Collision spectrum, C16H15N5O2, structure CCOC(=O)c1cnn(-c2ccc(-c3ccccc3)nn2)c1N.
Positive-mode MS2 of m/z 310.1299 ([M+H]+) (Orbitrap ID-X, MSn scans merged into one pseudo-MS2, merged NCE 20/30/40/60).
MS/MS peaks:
77.0385/0.15 95.0491/0.10 115.0541/0.16 155.0602/0.16 236.0931/0.08 264.0881/1.00 282.0987/0.15 310.1300/0.20
